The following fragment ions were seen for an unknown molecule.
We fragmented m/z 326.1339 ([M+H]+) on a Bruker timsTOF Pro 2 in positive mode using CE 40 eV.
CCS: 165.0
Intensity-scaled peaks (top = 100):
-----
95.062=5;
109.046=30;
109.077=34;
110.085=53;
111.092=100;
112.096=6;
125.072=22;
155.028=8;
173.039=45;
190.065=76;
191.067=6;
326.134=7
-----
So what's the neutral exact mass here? 325.1260. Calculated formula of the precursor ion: C15H21FN3O2S+. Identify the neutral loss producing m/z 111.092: C9H10FNO2S. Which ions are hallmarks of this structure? 109.046 = fluorobenzyl. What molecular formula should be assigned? C15H20FN3O2S. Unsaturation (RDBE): 7. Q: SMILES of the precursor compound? Cc1nn(C)c(C)c1S(=O)(=O)NC(C)Cc1ccccc1F.
